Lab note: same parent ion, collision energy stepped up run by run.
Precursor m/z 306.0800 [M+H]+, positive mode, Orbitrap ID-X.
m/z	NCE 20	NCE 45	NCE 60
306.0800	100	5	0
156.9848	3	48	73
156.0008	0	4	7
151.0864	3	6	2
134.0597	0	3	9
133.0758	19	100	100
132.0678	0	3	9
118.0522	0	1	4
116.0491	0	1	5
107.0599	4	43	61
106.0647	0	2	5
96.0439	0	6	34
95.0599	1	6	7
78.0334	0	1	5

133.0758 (C8H9N2+) becomes the base peak at high energy, while 306.0800 (C15H14ClFN3O+) holds that role at low energy.
FRAGMENTS	156.9848 C7H3ClFO+, 133.0758 C8H9N2+, 107.0599 C6H7N2+
FORMULA	C15H13ClFN3O
SMILES	O=C(NC1CN(c2ccccn2)C1)c1ccc(F)cc1Cl
